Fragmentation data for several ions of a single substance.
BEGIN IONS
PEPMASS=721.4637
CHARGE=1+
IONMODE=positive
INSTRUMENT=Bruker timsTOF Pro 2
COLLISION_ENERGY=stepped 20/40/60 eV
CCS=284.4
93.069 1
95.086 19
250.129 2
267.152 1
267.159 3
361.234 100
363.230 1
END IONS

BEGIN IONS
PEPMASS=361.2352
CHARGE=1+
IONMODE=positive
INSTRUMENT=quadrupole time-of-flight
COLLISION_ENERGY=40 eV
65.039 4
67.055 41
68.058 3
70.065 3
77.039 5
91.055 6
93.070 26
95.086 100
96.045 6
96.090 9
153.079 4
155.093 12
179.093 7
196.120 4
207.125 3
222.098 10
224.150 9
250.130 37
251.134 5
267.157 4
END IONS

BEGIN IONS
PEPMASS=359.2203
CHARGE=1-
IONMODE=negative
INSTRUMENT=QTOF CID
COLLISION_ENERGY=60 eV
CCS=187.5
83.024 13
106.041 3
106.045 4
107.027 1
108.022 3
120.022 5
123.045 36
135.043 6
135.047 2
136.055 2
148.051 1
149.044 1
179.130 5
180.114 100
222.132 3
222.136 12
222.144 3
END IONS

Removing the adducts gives 360.2282 from 721.4637 as [2M+H]+; 360.2279 from 361.2352 as [M+H]+; 360.2276 from 359.2203 as [M-H]-.
{"formula": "C18H28N6O2", "fragments": "from the [M-H]- precursor, 222.136 C10H16N5O-, 180.114 C9H14N3O-, 179.130 C9H15N4-, 106.041 C5H4N3-, 83.024 C3H3N2O-", "smiles": "C1CC1C(NC(=O)N1CCC(N(C)Cc2cc(=O)[nH]c(N)n2)C1)C1CC1"}
